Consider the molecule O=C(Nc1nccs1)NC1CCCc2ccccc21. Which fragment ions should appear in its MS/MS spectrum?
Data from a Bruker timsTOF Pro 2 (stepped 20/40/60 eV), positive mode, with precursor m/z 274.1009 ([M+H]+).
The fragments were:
91.0550	35	C7H7+
101.0177	21	C3H5N2S+
115.0552	4	C9H7+
116.0625	8	C9H8+
126.9973	4	C4H3N2OS+
129.0705	5	C10H9+
131.0861	100	C10H11+
144.0235	18	C4H6N3OS+
CCS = 231.8
